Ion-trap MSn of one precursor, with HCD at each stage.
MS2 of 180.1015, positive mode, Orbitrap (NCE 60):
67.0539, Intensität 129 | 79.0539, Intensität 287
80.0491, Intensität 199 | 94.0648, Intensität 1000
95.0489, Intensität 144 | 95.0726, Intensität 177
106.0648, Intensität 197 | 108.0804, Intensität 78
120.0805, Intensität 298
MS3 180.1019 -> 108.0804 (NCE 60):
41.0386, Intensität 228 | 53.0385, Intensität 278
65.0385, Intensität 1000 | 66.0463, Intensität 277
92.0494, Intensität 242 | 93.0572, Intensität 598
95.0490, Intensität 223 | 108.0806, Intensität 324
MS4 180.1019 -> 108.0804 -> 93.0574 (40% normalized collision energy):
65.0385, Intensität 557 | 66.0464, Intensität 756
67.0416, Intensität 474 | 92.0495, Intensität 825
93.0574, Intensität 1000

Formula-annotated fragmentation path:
C10H14NO2+ -(C3H4O2)-> C7H10N+ -(CH3)-> C6H7N+
Give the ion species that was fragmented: [M+H]+. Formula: C10H13NO2. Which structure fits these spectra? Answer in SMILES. Cc1cc(C(=O)O)c(C)n1C1CC1.
